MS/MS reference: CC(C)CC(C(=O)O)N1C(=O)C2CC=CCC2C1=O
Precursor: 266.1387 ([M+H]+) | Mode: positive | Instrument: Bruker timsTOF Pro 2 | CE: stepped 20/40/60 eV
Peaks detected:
70.028(4) C3H4NO+
77.039(10) C6H5+
78.033(4) C5H4N+
79.054(14) C6H7+
81.069(28) C6H9+
152.071(100) C8H10NO2+
153.070(2)
164.071(2) C9H10NO2+
220.133(78) C13H18NO2+
